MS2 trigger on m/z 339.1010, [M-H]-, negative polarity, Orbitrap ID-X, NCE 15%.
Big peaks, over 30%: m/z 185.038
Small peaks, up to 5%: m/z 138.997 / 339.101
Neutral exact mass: 340.1093. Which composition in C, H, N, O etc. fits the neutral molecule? C15H20N2O5S. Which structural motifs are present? carboxylic acid, ester, amide, thiazole. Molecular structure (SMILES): O(CC)C(=O)c1sc(NC(=O)C2CCCCC2C(=O)O)nc1C.
